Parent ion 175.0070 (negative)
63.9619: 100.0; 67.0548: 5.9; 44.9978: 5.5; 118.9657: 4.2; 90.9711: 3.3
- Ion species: [M-H]-
- Calc. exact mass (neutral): 176.0143
- Which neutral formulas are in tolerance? C6H8O4S (-0.3 ppm), C4H2F2N4O2 (-1.7 ppm), C5H6FN2O2P (-4.6 ppm); 4 CHNOPSFCl formulas within 5 ppm
- Deduce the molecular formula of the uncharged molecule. C6H8O4S
- State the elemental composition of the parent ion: C6H7O4S-
- What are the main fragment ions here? 67.0548 C5H7-; 63.9619 O2S-; 44.9978 CHO2-
- Rings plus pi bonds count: 3
- Functional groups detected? carboxylic acid, sulfone
- Write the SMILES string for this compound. O=C(O)C1C2CS(=O)(=O)CC21
- Which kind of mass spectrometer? Orbitrap ID-X
- Energy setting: NCE 60%
